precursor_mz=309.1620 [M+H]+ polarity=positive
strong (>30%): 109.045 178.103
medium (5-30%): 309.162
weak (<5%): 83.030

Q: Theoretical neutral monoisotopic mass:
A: 308.1536
Q: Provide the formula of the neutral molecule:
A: C16H21FN2O3
Q: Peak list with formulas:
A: 178.103 C11H13FN+; 109.045 C7H6F+
Q: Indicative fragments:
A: 109.045 = fluorobenzyl
Q: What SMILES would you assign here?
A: c1(CN2CCCC2C(=O)N(C)CCC(=O)O)ccc(F)cc1
Q: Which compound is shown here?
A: 3-(1-{1-[(4-fluorophenyl)methyl]pyrrolidin-2-yl}-N-methylformamido)propanoic acid
Q: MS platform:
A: Bruker timsTOF Pro 2
Q: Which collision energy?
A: 20/40/60 eV combined
